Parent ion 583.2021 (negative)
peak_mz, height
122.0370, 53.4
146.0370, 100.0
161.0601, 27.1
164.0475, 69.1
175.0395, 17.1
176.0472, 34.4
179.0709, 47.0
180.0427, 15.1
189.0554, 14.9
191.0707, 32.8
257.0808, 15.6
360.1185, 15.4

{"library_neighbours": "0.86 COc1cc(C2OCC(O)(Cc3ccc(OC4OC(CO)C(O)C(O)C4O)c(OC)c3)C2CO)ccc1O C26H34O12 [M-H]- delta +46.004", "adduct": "[M+HCOO]-", "neutral_mass": "538.2050", "formula": "C26H34O12", "fragments": "191.0707 C11H11O3-; 179.0709 C10H11O3-; 176.0472 C10H8O3-; 175.0395 C10H7O3-; 164.0475 C9H8O3-; 161.0601 C10H9O2-; 146.0370 C9H6O2-; 122.0370 C7H6O2-", "instrument": "Orbitrap ID-X", "collision_energy": "60% (normalized)"}
